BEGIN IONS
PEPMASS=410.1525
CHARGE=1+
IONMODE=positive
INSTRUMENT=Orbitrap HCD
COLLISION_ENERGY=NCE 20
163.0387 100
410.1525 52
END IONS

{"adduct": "[M+H]+", "neutral_mass": "409.1460", "formula": "C22H23N3O3S", "fragments": "163.0387 C9H7O3+", "rdbe": "13", "smiles": "c12ccc(C(=O)N3CCN(c4nc5cc(C)cc(C)c5s4)CC3)cc1OCCO2"}
